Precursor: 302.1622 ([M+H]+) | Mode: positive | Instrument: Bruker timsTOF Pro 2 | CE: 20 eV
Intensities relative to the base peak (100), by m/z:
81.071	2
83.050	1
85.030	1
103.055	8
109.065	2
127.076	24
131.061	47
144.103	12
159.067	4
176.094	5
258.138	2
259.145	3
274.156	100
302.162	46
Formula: C15H19N5O2
Name: 2-(oxan-3-yl)-N-{[4-(1H-1,2,3,4-tetrazol-5-yl)phenyl]methyl}acetamide
Smiles: C(C(=O)NCc1ccc(-c2nnn[nH]2)cc1)C1CCCOC1
